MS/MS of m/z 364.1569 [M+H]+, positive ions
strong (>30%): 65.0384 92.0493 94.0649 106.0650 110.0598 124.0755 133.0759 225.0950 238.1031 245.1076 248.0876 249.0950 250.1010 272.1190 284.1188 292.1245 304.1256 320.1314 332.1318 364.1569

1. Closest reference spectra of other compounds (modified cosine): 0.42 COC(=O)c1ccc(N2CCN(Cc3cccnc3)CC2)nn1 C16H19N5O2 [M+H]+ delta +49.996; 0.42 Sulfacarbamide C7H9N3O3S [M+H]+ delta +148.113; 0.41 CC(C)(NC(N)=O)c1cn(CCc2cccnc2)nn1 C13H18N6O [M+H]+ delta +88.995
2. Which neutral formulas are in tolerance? C20H18FN5O (+0.2 ppm), C19H25NO4S (-2.2 ppm), C11H27ClFN5O3S (-3.0 ppm), C23H17N5 (+3.4 ppm); 37 CHNOPSFCl formulas within 5 ppm
3. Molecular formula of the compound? C20H18FN5O
4. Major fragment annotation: 332.1318 C19H15FN5+, 320.1314 C18H15FN5+, 92.0493 C6H6N+
5. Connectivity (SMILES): Cc1cccc(-c2[nH]ncc2-c2ccc(F)c(-c3cnn(CCO)c3)c2)n1
6. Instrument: Orbitrap ID-X
7. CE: 60% (normalized)
